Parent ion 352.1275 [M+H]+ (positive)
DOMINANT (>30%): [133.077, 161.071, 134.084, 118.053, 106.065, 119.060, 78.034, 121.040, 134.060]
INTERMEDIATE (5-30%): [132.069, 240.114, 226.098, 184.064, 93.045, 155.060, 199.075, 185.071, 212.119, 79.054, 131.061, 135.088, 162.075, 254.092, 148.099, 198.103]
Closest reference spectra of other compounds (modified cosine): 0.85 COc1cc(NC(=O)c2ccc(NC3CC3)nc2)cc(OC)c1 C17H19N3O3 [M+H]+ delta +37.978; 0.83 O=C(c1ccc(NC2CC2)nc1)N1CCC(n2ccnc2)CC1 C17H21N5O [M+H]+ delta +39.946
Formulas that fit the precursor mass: C10H16F3N9S (+0.2 ppm), C17H16F3N3O2 (+2.2 ppm), C10H19FN7O4P (-5.1 ppm), C16H24ClF2NOS (-9.4 ppm); 77 CHNOPSFCl formulas within 10 ppm
What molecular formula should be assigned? C17H16F3N3O2
Write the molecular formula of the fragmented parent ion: C17H17F3N3O2+
Product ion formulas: 161.071 C9H9N2O+; 134.084 C8H10N2+; 133.077 C8H9N2+; 118.053 C7H6N2+; 106.065 C7H8N+
Structure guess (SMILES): c1ccc(NC(=O)c2ccc(NC3CC3)nc2)cc1OCC(F)(F)F
Instrument: Bruker timsTOF Pro 2
Which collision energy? 60 eV
Collision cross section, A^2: 180.0
